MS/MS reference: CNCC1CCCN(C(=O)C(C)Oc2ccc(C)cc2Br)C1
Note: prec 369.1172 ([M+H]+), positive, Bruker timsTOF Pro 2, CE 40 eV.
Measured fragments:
70.0663; 151 "C4H8N+"
72.0822; 53 "C4H10N+"
82.0661; 134 "C5H8N+"
84.0817; 181 "C5H10N+"
96.0812; 81 "C6H10N+"
97.0896; 314 "C6H11N+"
98.0970; 334 "C6H12N+"
110.0972; 66 "C7H12N+"
111.1055; 53 "C7H13N+"
112.0767; 77 "C6H10NO+"
113.0843; 134 "C6H11NO+"
126.0918; 999 "C7H12NO+"
127.1239; 111 "C7H15N2+"
129.1394; 54 "C7H17N2+"
134.0733; 231 "C9H10O+"
140.1076; 291 "C8H14NO+"
141.1157; 912 "C8H15NO+"
152.1077; 132 "C9H14NO+"
153.1154; 223 "C9H15NO+"
212.9913; 498 "C9H10BrO+"
